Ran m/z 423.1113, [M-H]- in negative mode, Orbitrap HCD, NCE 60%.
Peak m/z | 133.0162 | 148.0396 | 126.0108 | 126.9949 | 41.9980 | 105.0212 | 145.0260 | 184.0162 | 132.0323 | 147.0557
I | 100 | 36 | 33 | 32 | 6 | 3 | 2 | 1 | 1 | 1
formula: C23H21ClN2O4
fragments: 41.9980 CNO-
diagnostic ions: 41.9980 = cyanate
smiles: c1(Cl)ccc(OCC(=O)NN=Cc2cccc(OC)c2OCc2ccccc2)cc1
